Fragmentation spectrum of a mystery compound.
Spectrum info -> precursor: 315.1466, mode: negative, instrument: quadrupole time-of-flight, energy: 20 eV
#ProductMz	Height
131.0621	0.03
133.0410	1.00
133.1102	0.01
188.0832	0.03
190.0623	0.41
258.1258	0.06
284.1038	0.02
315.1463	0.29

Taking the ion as [M-H]-, the neutral mass is 315.1466 + 1.0073 = 316.1539 Da.
formula_candidates=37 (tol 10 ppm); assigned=C16H20N4O3; error=+1.1 ppm; rdbe=9
How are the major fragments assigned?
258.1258 C14H16N3O2-, loss of C2H3NO
190.0623 C9H8N3O2-, loss of C7H11NO
133.0410 C7H5N2O-, loss of C9H14N2O2
131.0621 C8H7N2-, loss of C8H12N2O3
Structure: CC(CC)c1cc(C(=O)Nc2cccc(NC(=O)NC)c2)on1 (C16H20N4O3).
